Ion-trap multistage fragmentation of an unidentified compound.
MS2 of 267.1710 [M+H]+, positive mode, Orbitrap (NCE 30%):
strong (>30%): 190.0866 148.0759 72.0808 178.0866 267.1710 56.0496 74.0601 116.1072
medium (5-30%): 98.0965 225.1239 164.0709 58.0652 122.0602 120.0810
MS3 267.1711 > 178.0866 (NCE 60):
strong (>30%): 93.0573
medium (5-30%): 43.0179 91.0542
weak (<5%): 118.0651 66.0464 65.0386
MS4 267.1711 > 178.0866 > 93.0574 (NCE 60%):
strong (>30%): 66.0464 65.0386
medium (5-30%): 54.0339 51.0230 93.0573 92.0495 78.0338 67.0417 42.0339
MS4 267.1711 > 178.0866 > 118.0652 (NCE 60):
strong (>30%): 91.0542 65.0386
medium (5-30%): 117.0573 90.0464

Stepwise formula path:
C14H23N2O3+ -(C4H11NO)-> C10H12NO2+ -(C4H5O2)-> C6H7N+
C14H23N2O3+ -(C4H11NO)-> C10H12NO2+ -(C2H4O2)-> C8H8N+
1. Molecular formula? C14H22N2O3
2. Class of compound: Benzenoids > Benzene and substituted derivatives > Anilides
3. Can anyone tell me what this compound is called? practolol
4. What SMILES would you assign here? C(Oc1ccc(NC(C)=O)cc1)C(O)CNC(C)C
